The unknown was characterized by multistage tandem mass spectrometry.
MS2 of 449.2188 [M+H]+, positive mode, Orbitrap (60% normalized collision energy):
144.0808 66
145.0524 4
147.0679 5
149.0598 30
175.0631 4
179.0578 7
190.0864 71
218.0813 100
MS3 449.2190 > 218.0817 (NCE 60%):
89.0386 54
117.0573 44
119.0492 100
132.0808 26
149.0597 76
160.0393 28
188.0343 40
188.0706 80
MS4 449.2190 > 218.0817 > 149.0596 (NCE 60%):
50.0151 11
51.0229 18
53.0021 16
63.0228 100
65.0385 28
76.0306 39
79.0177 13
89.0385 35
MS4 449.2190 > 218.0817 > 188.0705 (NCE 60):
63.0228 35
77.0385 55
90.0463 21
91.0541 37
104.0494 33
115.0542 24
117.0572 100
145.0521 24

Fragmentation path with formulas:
C25H29N4O4+ -(C13H17N3O)-> C12H12NO3+ -(CH2O)-> C11H10NO2+
Neutral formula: C25H28N4O4
What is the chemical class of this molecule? Organic acids and derivatives / Carboxylic acids and derivatives
Resolved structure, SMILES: COc1ccc(OC)c2c1cc(C(=O)NC(C)C(=O)NCCc1c[nH]c3ccccc13)n2C
